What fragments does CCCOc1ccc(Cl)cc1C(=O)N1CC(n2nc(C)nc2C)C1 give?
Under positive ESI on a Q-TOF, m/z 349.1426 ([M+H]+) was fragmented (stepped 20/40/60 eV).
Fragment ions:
349.143 | 100 C17H22ClN4O2+ / 197.037 | 98 C10H10ClO2+ / 154.990 | 93 C7H4ClO2+ / 141.011 | 72 C7H6ClO+ / 153.011 | 22 C8H6ClO+ / 126.995 | 22 C6H4ClO+ / 99.000 | 21 C5H4Cl+ / 125.016 | 15 C7H6Cl+ / 169.042 | 15 C9H10ClO+ / 179.026 | 13 C10H8ClO+ / 124.087 | 8 C6H10N3+ / 154.098 | 5 / 98.072 | 5 C4H8N3+ / 167.026 | 5 C9H8ClO+ / 139.032 | 4 C8H8Cl+ / 77.040 | 4 C6H5+
CCS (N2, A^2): 191.1
